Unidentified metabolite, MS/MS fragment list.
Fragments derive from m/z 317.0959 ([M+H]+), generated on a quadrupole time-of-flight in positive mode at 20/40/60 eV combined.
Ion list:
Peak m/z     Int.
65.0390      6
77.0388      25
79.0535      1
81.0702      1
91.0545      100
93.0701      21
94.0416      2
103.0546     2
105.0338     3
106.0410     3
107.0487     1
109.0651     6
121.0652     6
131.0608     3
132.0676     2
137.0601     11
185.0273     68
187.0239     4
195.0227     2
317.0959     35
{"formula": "C16H16N2O3S", "name": "1-(2-methoxy-5-methylbenzenesulfonyl)-2-methyl-1H-1,3-benzodiazole", "smiles": "COc1ccc(C)cc1S(=O)(=O)n1c(C)nc2ccccc21"}
